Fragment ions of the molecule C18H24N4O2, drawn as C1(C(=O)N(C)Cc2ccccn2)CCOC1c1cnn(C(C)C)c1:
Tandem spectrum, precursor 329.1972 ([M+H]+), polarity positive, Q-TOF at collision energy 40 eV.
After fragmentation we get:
80.049(0.217) [C5H6N+] 81.045(0.192) [C4H5N2+] 92.050(0.667) [C6H6N+] 95.061(0.047) [C5H7N2+] 97.029(0.438) [C5H5O2+] 109.076(0.153) [C6H9N2+] 119.061(0.338) [C7H7N2+] 121.077(0.049) [C7H9N2+] 123.092(1.000) [C7H11N2+] 137.071(0.429) [C7H9N2O+] 147.056(0.121) [C8H7N2O+] 149.071(0.214) [C8H9N2O+] 161.107(0.048) [C10H13N2+] 165.067(0.285) [C8H9N2O2+] 179.118(0.045) [C10H15N2O+] 207.113(0.145) [C11H15N2O2+]
